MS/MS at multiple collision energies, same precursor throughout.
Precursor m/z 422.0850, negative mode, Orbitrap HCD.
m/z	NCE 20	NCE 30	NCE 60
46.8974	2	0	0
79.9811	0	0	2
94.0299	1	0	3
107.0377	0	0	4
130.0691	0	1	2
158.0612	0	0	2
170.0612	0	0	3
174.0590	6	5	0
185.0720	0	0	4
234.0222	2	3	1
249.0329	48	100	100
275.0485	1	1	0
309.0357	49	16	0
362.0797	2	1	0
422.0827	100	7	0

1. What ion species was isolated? [M-H]-
2. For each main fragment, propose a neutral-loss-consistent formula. 249.0329 C11H9N2O3S-
3. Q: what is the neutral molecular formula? C18H21N3O5S2
4. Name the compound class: Organic oxygen compounds > Organooxygen compounds > Ethers
5. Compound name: Prinomastat
6. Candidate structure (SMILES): CC1(C)SCCN(S(=O)(=O)c2ccc(Oc3ccncc3)cc2)C1C(=O)NO
